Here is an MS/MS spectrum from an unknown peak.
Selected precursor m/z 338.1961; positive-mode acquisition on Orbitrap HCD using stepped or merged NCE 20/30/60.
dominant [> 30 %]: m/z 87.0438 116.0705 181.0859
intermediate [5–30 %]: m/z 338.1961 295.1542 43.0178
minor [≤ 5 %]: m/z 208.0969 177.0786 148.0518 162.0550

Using [M+H]+, the arithmetic 338.1961 - 1.0073 gives 337.1888 Da for M.
Tolerance 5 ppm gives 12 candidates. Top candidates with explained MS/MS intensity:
C18H27NO5 -0.3 ppm, 100%
C16H29F2NO2S +0.3 ppm, 95%
C11H27N7O3S -2.3 ppm, 77%
C12H28N5O4P +2.8 ppm, 73%
C11H24FN7O4 +4.3 ppm, 75%
Consensus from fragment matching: C18H27NO5 (-0.3 ppm error, RDBE 6).
Fragment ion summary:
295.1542 C16H23O5+, loss of C2H5N
208.0969 C11H14NO3+, loss of C7H14O2
181.0859 C10H13O3+, loss of C8H15NO2
177.0786 C10H11NO2+, loss of C8H17O3
116.0705 C5H10NO2+, loss of C13H18O3
87.0438 C4H7O2+, loss of C14H21NO3
43.0178 C2H3O+, loss of C16H25NO4
Substructures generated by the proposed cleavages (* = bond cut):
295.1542 *C(c1cc(OC)c(OC)c(OC)c1)C(C)(C)C1(*)OCCO1
208.0969 *CNC(*)c1cc(OC)c(OC)c(OC)c1
181.0859 *C(*)c1cc(OC)c(OC)c(OC)c1
116.0705 *NCCC1(*)OCCO1
The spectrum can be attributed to 6,6-dimethyl-7-(3,4,5-trimethoxyphenyl)-1,4-dioxa-8-azaspiro[4.5]decane, C18H27NO5, COc1cc(C2NCCC3(OCCO3)C2(C)C)cc(OC)c1OC.
